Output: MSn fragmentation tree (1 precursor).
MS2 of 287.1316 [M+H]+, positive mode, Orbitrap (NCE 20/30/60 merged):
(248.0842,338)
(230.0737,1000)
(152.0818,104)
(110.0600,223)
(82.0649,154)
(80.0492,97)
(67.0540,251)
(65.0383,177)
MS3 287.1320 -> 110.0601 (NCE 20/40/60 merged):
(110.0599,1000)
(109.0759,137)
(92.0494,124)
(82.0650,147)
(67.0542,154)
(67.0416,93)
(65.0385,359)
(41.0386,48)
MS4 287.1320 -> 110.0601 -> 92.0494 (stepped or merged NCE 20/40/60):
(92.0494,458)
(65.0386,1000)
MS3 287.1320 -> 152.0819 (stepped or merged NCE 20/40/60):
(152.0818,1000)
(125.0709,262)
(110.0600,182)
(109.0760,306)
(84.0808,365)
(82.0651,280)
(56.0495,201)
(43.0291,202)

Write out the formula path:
C12H17F2N4O2+ -(C6H9F2N3O)-> C6H8NO+ -(H2O)-> C6H6N+
C12H17F2N4O2+ -(C5H7F2NO)-> C7H10N3O+
1. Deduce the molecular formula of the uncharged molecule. C12H16F2N4O2
2. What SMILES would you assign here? O=C(NC1CC1)N1CCC(c2noc(C(F)F)n2)CC1
